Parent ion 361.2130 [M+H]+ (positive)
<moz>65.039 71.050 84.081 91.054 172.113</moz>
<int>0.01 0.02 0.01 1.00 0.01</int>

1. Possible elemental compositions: C20H28N2O4 (+2.3 ppm), C18H30F2N2OS (+2.9 ppm), C16H32F3O3P (+4.5 ppm), C19H31F2O2P (+7.6 ppm), C25H28O2 (-8.9 ppm); 40 CHNOPSFCl formulas within 10 ppm
2. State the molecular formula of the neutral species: C20H28N2O4
3. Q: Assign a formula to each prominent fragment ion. 91.054 C7H7+
4. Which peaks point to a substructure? 91.054 = benzyl/tropylium
5. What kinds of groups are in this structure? carboxylic acid; amide; alcohol; tertiary amine; benzene ring; pyrrolidine
6. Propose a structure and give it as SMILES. O=C(O)CC1(CC(=O)N(C)CC2(O)CCN(Cc3ccccc3)C2)CC1
7. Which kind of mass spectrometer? Bruker timsTOF Pro 2
8. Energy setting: 60 eV
